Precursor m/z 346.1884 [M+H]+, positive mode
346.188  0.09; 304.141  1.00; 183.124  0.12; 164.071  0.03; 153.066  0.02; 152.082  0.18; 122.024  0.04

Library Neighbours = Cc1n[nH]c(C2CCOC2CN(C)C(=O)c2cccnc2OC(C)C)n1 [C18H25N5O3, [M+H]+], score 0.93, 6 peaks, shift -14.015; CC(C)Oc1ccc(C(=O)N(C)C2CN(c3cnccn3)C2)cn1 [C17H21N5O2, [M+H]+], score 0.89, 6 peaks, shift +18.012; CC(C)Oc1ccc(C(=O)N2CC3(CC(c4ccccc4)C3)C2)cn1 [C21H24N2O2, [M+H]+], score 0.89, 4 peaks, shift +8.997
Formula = C17H23N5O3
Smiles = CC(C)Oc1ncccc1C(=O)N(C)CC1OCCC1c1ncn[nH]1
Instrument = Bruker timsTOF Pro 2
Collision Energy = 20 eV
Ccs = 264.5
